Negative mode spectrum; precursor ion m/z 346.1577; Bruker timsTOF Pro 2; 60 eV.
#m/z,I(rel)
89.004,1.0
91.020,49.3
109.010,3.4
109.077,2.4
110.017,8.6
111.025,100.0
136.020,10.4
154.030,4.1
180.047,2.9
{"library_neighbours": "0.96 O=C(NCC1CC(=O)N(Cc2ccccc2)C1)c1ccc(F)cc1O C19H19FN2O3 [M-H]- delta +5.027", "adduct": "[M-H]-", "formula": "C18H22FN3O3", "groups": "amide; phenol; benzene ring; pyrazole; aryl fluoride", "name": "rac-4-fluoro-2-hydroxy-N-{[(2R,3S)-2-(1,3,5-trimethyl-1H-pyrazol-4-yl)oxolan-3-yl]methyl}benzamide", "smiles": "Cc1nn(C)c(C)c1C1OCCC1CNC(=O)c1ccc(F)cc1O"}
